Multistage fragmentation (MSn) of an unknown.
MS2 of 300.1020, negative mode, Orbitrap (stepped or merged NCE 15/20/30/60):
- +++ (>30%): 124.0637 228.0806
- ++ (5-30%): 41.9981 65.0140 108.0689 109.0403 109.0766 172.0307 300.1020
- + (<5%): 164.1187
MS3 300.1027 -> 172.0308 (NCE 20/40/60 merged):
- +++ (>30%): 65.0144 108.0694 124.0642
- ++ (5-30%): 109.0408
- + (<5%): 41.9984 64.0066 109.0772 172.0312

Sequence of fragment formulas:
C12H18N3O4S- -(C6H10NO2)-> C6H8N2O2S-
Ion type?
[M-H]-
Predicted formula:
C12H19N3O4S
SMILES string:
CC(C)c1ncc(S(=O)(=O)N(CCC(=O)O)C2CC2)[nH]1
